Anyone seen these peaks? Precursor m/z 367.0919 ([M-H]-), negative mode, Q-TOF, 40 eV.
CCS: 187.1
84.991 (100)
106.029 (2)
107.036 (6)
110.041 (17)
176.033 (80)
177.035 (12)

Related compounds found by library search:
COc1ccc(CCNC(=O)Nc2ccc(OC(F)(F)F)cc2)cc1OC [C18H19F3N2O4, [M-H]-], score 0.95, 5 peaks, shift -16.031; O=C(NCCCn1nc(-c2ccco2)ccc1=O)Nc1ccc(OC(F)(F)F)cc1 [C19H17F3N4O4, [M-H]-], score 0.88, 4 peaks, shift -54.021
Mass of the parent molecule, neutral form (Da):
368.0984
Neutral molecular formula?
C17H15F3N2O4
Degree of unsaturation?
10
Proposed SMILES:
c12ccc(CCNC(=O)Nc3ccc(OC(F)(F)F)cc3)cc1OCO2
What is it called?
3-[2-(1,3-dioxaindan-5-yl)ethyl]-1-[4-(trifluoromethoxy)phenyl]urea
